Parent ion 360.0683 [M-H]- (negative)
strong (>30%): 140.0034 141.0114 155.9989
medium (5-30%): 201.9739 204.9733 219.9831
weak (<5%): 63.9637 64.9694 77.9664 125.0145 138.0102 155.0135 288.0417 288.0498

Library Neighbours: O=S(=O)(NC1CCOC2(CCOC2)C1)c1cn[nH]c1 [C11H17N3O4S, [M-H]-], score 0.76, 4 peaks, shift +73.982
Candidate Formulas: C12H14F2N5O4P (+1.2 ppm), C15H20ClNO5S (+1.4 ppm), C9H15F4N7S2 (-3.0 ppm); 114 CHNOPSFCl formulas within 10 ppm
Formula: C15H20ClNO5S
Fragments: 219.9831 C7H7ClNO3S-; 204.9733 C7H6ClO3S-; 201.9739 C7H5ClNO2S-; 141.0114 C7H6ClO-; 63.9637 O2S-
Smiles: CCOc1cc(C)c(Cl)cc1S(=O)(=O)N1CCC(C(=O)O)CC1
Instrument: Bruker timsTOF Pro 2
Collision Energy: 60 eV
Ccs: 182.1
